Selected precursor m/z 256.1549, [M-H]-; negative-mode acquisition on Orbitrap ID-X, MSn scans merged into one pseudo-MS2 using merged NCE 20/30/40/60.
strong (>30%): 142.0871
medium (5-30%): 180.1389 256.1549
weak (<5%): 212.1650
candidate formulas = C13H23NO4 (-2.1 ppm), C14H24FNS (+3.2 ppm)
formula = C13H23NO4
fragments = 180.1389 C11H18NO-, 142.0871 C7H12NO2-
rdbe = 3
groups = carboxylic acid, amide, methoxy, piperidine
smiles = C(CC(=O)N1CCCC(C)(C(=O)O)C1)C(C)OC
